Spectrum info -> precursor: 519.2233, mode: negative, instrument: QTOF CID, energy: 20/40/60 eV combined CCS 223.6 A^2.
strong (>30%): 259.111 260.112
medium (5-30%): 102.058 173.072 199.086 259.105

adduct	[2M-H]-
formula	C14H16N2O3
fragments	259.111 C14H15N2O3-, 199.086 C12H11N2O-, 173.072 C10H9N2O-, 102.058 C4H8NO2-
name	3-[2-(1H-indol-1-yl)acetamido]butanoic acid
smiles	CC(CC(=O)O)NC(=O)Cn1ccc2ccccc21
